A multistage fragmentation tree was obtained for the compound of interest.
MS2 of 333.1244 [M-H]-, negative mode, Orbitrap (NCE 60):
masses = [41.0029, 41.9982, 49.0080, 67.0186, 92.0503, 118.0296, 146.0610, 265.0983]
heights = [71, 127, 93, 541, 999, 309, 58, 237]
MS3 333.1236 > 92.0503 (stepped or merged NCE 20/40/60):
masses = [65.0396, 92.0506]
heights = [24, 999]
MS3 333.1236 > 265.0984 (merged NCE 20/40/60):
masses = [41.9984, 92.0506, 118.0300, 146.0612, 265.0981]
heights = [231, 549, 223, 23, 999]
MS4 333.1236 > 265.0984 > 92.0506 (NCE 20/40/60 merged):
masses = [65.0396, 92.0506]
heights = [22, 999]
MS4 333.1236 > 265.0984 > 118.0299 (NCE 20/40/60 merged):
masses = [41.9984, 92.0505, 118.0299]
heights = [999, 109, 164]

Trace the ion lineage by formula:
C20H17N2O3- -(C14H11NO3)-> C6H6N-
C20H17N2O3- -(C4H4O)-> C16H13N2O2- -(C10H7NO2)-> C6H6N-
C20H17N2O3- -(C4H4O)-> C16H13N2O2- -(C9H9NO)-> C7H4NO-
Formula: C20H18N2O3
Smiles: Cc1cc(C)cc(NC(=O)c2ccc(NC(=O)c3ccco3)cc2)c1
